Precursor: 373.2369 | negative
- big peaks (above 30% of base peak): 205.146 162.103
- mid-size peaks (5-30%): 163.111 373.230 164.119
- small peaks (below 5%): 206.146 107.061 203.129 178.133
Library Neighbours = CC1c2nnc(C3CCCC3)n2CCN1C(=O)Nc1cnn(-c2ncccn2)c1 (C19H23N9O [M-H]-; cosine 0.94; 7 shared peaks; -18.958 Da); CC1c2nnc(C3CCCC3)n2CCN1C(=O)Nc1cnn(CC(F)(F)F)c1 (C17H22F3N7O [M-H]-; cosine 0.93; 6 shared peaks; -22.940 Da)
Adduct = [M-H]-
Formula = C19H30N6O2
Smiles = CC1c2nnc(C3CCCC3)n2CCN1C(=O)NCCCN1CCCC1=O
Instrument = Bruker timsTOF Pro 2
Collision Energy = 20/40/60 eV combined
Ccs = 210.1
